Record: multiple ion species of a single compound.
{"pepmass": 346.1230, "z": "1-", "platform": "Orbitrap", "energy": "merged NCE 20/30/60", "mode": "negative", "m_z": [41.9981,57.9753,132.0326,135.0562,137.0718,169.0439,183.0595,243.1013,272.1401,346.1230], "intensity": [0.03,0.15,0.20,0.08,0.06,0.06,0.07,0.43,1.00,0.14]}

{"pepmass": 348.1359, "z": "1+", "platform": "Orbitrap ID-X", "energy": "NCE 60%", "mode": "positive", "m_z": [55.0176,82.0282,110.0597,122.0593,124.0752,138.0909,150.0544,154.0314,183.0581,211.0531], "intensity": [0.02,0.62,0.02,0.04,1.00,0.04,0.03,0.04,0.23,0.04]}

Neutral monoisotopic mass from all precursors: 347.1303 from 346.1230 as [M-H]-; 347.1286 from 348.1359 as [M+H]+.
1. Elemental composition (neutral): C17H21N3O3S
2. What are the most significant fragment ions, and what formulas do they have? from the [M+H]+ precursor, 183.0581 C8H11N2OS+; 154.0314 C7H8NOS+; 138.0909 C8H12NO+; 124.0752 C7H10NO+; 122.0593 C7H8NO+
3. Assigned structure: CCCc1cc(=O)nc(SCC(=O)Nc2ccc(OCC)cc2)[nH]1
